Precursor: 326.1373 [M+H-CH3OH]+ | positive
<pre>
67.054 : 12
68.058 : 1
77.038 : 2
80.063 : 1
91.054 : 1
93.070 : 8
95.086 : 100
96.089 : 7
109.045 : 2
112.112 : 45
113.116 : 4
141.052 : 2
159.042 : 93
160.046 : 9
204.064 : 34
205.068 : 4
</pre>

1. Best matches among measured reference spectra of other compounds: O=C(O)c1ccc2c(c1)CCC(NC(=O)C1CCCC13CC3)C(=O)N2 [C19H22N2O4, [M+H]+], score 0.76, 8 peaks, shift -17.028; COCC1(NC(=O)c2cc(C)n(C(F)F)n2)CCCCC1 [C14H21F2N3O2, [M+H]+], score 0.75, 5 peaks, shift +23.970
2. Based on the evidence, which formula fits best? C18H22F3NO3
3. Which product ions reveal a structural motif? 77.038 = phenyl
4. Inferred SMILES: COC(=O)C1(CNC(=O)Cc2ccc(C(F)(F)F)cc2)CCCCC1
5. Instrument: Bruker timsTOF Pro 2
6. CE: 40 eV
7. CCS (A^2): 175.1
